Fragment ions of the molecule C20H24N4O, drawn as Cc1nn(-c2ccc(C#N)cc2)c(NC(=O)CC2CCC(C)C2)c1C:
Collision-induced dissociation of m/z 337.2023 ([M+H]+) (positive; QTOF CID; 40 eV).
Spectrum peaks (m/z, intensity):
peaks = {213.1141: (1.00, "C12H13N4+"), 155.0608: 0.13, 172.0875: (0.07, "C10H10N3+"), 157.0636: 0.07, 145.0764: 0.05, 196.0870: (0.04, "C12H10N3+"), 97.1011: (0.04, "C7H13+"), 186.1031: (0.03, "C11H12N3+"), 81.0693: (0.02, "C6H9+"), 171.0836: 0.02}
